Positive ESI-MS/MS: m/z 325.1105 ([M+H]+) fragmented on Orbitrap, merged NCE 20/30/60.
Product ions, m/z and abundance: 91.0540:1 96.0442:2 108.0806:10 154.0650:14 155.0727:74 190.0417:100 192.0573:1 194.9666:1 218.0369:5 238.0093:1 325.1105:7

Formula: C19H17ClN2O
Smiles: c1ccc(NC(=O)Cc2cccn2-c2ccc(Cl)cc2)c(C)c1
